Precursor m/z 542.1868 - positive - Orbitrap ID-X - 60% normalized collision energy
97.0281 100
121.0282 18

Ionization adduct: [M+NH4]+. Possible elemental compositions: C24H28O13 (0.0 ppm), C19H31ClFN6O4PS (-1.5 ppm), C14H30Cl2F4N6O6 (-2.0 ppm), C19H30FN4O8PS (+4.5 ppm); 274 CHNOPSFCl formulas within 5 ppm. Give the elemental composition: C24H28O13. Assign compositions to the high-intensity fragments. 121.0282 C7H5O2+, 97.0281 C5H5O2+. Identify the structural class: Organic oxygen compounds > Organooxygen compounds > Carbohydrates and carbohydrate conjugates. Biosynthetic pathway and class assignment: Terpenoids / Meroterpenoids / Meromonoterpenoids. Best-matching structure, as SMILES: O=C(OCC1(O)COC(OC2C(Oc3ccc(O)cc3)OC(CO)C(O)C2O)C1O)c1ccc(O)cc1. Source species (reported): Myrsine seguinii.
